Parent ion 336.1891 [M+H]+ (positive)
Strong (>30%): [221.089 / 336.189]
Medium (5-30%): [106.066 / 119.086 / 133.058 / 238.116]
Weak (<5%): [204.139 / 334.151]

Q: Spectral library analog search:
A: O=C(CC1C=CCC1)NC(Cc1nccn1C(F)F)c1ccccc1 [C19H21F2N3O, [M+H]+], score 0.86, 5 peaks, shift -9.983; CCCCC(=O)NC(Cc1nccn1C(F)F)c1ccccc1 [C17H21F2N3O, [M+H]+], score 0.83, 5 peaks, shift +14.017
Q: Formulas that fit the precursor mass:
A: C18H23F2N3O (+2.7 ppm), C8H21F4N9O (+3.9 ppm), C12H25N5O6 (+4.0 ppm), C12H25F4N3O3 (-4.1 ppm), C13H26FN5O2S (+8.1 ppm); 25 CHNOPSFCl formulas within 10 ppm
Q: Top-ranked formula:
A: C18H23F2N3O
Q: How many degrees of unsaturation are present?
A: 8
Q: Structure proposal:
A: CC(C)(C)CC(=O)NC(Cc1nccn1C(F)F)c1ccccc1
Q: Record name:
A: N-{2-[1-(difluoromethyl)-1H-imidazol-2-yl]-1-phenylethyl}-3,3-dimethylbutanamide
Q: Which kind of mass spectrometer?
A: Bruker timsTOF Pro 2
Q: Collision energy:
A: 20 eV
Q: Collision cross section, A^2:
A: 182.5
